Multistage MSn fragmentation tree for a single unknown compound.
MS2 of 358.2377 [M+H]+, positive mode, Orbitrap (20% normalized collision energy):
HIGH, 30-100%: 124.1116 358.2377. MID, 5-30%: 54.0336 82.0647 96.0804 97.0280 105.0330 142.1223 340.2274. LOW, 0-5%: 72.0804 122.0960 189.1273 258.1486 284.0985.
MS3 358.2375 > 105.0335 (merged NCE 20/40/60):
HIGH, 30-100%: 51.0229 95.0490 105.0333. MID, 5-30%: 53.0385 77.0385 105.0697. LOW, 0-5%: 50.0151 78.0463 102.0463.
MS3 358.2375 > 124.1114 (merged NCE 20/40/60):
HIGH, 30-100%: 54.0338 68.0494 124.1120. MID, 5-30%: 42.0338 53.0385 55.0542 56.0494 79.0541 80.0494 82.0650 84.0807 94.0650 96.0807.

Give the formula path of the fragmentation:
C22H32NO3+ -(C15H27NO2)-> C7H5O+
C22H32NO3+ -(C14H18O3)-> C8H14N+
FORMULA: C22H31NO3
SMILES: c1cccc(C(O)(C(=O)OCC#CCN(CC)CC)C2CCCCC2)c1
NAME: oxybutynin
